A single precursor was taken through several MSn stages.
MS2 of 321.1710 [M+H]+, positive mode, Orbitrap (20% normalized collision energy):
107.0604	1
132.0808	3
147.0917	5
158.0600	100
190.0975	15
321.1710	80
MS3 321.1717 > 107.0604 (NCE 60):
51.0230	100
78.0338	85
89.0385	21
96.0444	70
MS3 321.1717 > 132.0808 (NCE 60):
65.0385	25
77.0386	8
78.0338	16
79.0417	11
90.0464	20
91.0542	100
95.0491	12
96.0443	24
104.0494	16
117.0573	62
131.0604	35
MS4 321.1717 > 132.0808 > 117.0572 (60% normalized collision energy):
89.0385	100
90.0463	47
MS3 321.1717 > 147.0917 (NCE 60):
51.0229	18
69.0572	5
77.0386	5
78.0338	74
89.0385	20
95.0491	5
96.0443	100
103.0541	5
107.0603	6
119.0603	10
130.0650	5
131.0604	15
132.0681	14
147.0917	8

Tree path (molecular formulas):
C19H21N4O+ -(C13H14N2O)-> C6H7N2+
C19H21N4O+ -(C10H11N3O)-> C9H10N+ -(CH3)-> C8H7N+
C19H21N4O+ -(C10H10N2O)-> C9H11N2+
Candidate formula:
C19H20N4O
Q: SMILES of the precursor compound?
Cn1c(C(=O)NC2CCN(c3ccccn3)C2)cc2ccccc21
